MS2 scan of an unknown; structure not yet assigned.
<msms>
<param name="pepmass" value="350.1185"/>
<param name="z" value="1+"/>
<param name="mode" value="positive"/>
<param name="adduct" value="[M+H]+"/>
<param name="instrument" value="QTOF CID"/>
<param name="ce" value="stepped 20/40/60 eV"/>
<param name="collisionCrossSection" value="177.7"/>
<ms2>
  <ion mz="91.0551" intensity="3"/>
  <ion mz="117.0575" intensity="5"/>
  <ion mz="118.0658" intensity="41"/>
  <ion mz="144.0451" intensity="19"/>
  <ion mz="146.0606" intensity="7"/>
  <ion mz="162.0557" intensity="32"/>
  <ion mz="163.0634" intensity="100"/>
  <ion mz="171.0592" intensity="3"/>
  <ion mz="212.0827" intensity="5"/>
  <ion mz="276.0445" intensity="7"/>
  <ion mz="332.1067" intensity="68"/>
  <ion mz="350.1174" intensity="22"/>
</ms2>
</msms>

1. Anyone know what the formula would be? C16H19N3O4S
2. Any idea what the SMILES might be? O=C(O)c1ccc2c(c1)N(S(=O)(=O)c1cn(CC(C)C)cn1)CC2
